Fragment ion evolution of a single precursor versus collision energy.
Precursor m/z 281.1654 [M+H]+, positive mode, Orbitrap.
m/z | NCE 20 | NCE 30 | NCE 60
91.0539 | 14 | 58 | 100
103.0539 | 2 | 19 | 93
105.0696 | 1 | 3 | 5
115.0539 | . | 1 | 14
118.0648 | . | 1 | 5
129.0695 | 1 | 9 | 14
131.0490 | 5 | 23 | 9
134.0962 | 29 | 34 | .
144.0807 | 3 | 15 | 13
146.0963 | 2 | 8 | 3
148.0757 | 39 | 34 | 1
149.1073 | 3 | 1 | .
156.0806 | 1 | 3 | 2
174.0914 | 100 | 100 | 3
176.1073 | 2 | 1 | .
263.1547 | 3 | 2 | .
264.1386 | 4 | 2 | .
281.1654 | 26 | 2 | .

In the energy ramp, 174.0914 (C11H12NO+) starts as the base peak and 91.0539 (C7H7+) ends as it.
MolecularFormula:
C18H20N2O
Inferred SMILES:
NCCN(Cc1ccccc1)C(=O)C1Cc2ccccc21
